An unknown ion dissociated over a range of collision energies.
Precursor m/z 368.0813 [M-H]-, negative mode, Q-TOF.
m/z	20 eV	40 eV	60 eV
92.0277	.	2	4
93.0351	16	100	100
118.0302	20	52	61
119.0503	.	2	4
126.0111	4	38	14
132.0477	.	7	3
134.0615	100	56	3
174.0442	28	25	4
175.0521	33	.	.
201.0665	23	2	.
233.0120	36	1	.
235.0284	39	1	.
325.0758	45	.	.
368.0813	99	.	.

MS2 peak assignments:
325.0758 C18H14ClN2O2-; 235.0284 C11H8ClN2O2-; 201.0665 C11H9N2O2-; 175.0521 C9H7N2O2-; 134.0615 C8H8NO-; 126.0111 C6H5ClN-; 118.0302 C7H4NO-
What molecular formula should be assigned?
C19H16ClN3O3
Library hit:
2-(1,2-benzoxazol-3-yl)-N-[1-(4-chlorophenyl)-2-oxopyrrolidin-3-yl]acetamide
In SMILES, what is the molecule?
n1oc2ccccc2c1CC(=O)NC1CCN(c2ccc(Cl)cc2)C1=O
